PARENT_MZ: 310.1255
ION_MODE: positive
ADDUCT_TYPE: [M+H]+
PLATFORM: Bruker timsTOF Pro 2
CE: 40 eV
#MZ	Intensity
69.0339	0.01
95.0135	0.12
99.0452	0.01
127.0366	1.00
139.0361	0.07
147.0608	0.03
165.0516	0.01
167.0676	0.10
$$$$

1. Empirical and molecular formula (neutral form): C16H17F2NO3
2. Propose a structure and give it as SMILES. COC(=O)C1(C(=O)NCC2(c3c(F)cccc3F)CC2)CC1
